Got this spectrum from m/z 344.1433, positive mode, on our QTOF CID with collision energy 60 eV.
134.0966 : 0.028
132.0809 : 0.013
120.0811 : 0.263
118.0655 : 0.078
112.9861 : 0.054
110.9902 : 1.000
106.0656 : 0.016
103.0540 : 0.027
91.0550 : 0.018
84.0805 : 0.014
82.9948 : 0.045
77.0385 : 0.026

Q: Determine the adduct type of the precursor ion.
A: [M+H]+
Q: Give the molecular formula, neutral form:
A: C18H21N3O2S
Q: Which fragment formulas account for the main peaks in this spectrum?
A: 120.0811 C8H10N+, 118.0655 C8H8N+, 110.9902 C5H3OS+, 82.9948 C4H3S+
Q: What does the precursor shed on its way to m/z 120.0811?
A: C10H12N2O2S
Q: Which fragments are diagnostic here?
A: 77.0385 = phenyl
Q: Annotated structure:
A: CC1CN(C(=O)CNC(=O)c2cccs2)CCN1c1ccccc1
